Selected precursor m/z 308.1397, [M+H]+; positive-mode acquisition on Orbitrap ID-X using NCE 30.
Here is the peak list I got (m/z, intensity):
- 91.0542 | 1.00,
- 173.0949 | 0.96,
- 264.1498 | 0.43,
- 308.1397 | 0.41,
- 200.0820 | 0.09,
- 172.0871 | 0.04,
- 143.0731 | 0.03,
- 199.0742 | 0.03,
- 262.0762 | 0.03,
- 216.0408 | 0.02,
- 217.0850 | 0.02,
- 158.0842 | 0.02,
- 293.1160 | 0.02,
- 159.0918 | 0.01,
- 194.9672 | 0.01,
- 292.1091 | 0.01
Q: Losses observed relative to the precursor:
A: CO2 (carbon dioxide) to 264.1498
Q: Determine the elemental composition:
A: C18H17N3O2
Q: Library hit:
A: benzyl 2-(2-methyl-4-quinolinyl)hydrazinecarboxylate
Q: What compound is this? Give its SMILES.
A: Cc1cc(NNC(=O)OCc2ccccc2)c2ccccc2n1
